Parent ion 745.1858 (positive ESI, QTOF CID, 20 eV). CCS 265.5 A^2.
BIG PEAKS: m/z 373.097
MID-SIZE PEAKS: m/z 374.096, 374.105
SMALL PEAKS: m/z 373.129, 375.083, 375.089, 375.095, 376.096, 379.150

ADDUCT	[2M+H]+
FORMULA	C17H16N4O4S
